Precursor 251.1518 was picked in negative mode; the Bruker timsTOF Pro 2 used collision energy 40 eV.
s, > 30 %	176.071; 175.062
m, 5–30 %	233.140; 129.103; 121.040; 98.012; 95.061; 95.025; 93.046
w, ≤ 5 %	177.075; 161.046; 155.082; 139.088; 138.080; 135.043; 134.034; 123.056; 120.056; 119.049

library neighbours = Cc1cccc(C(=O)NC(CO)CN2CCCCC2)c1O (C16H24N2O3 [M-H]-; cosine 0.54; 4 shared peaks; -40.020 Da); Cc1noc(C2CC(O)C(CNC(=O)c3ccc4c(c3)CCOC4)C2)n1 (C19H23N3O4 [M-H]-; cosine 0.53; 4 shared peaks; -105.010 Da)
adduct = [M-H]-
candidate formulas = C12H20N4O2 (+1.8 ppm), C7H21ClN8 (+5.2 ppm), C11H25ClN2O2 (-5.5 ppm); 6 CHNOPSFCl formulas within 10 ppm
formula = C12H20N4O2
fragments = 175.062 C8H7N4O-, 129.103 C6H13N2O-, 95.025 C4H3N2O-
name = (2S)-3,3-dimethyl-2-[2-(5-methyl-1H-pyrazol-3-yl)acetamido]butanamide
smiles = O=C(N)C(NC(=O)Cc1cc(C)[nH]n1)C(C)(C)C
